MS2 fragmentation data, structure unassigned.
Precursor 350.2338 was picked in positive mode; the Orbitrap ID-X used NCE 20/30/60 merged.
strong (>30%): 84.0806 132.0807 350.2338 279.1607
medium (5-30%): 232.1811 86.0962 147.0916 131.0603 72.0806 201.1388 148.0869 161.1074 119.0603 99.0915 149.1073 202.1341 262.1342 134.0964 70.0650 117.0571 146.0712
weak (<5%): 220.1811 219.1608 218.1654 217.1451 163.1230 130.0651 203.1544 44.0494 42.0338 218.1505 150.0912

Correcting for [M+H]+, the parent compound comes out at 350.2338 - 1.0073 = 349.2265 Da.
8 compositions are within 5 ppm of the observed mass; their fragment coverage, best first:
C21H27N5 -0.4 ppm, 99%
C18H28FN5O -3.6 ppm, 86%
C20H31NO4 +3.5 ppm, 50%
C13H31N7O2S +1.5 ppm, 46%
C17H32FNO5 +0.2 ppm, 43%
The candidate C21H27N5 wins on explained fragment intensity; error -0.4 ppm, RDBE 11.
Formulas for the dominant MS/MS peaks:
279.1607 C17H19N4+, loss of C4H9N
232.1811 C14H22N3+, loss of C7H6N2
132.0807 C9H10N+, loss of C12H18N4
86.0962 C5H12N+, loss of C16H16N4
84.0806 C5H10N+, loss of C16H18N4
Product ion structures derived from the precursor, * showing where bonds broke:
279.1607 *N(Cc1nc2ccccc2[nH]1)C1CCCc2cccnc21
232.1811 *CN(CCCCN)C1CCCc2cccnc21
132.0807 *C1CCCc2cccnc21
Ontology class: Quinolines and derivatives / Aminoquinolines and derivatives
These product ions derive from NCCCCN(Cc1nc2ccccc2[nH]1)C1CCCc2cccnc21, molecular formula C21H27N5.
